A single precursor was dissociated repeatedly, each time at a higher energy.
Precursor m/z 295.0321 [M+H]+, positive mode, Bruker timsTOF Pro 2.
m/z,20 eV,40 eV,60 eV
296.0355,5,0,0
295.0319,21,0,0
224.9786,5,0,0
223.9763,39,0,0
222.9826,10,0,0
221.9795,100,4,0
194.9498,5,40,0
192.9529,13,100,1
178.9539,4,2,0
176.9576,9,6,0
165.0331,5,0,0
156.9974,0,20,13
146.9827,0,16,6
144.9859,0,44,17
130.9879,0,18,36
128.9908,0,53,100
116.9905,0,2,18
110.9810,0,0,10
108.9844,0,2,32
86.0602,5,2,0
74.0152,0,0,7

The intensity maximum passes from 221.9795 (C7H6ClFNO2S+) at low energy to 128.9908 (C6H3ClF+) at high energy.
Q: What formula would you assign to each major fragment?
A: 221.9795 C7H6ClFNO2S+; 192.9529 C6H3ClFO2S+; 128.9908 C6H3ClF+; 108.9844 C6H2Cl+
Q: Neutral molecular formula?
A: C10H12ClFN2O3S
Q: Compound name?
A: 3-(2-chloro-4-fluorobenzenesulfonamido)-N-methylpropanamide
Q: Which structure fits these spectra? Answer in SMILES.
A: CNC(=O)CCNS(=O)(=O)c1ccc(F)cc1Cl
